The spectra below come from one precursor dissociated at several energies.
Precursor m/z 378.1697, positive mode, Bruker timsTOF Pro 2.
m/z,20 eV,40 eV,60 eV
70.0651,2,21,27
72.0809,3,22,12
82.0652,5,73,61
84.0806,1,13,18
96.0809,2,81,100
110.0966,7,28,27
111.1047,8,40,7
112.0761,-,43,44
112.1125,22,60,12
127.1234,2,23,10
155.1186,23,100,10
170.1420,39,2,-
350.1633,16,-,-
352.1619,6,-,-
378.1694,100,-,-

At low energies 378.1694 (C18H25ClN5O2+) dominates the spectrum; 96.0809 (C6H10N+) does so at high energies.
Question: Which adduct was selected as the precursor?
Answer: [M+H]+
Question: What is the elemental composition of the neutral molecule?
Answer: C18H24ClN5O2
Question: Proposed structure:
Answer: C1CN(CC)CCC1NC(=O)Cn1cc(-c2ccc(Cl)c(OC)c2)nn1
